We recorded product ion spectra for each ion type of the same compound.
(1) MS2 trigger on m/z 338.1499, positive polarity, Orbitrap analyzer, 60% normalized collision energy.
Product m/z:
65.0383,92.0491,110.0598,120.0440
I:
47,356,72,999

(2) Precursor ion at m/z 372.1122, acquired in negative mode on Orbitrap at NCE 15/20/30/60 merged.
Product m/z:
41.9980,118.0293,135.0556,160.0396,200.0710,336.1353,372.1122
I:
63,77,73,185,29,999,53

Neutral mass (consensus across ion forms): 337.1426 from 338.1499 as [M+H]+; 337.1428 from 372.1122 as [M+Cl]-
formula	C19H19N3O3
fragments	from the [M+H]+ precursor, 120.0440 C7H6NO+, 92.0491 C6H6N+
smiles	c1cccc2c(NCCCNC(=O)c3ccc(C)nc3)cc(=O)oc12
